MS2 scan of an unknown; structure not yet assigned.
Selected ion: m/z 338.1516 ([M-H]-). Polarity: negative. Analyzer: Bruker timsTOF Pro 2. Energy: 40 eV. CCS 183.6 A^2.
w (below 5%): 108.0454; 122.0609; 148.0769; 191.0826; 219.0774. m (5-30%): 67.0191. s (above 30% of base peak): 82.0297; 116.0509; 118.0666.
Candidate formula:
C19H21N3O3
List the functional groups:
amide, benzene ring
Identify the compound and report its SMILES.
Cc1onc(C2CC2)c1C(=O)NC(C)C(=O)N1CCc2ccccc21
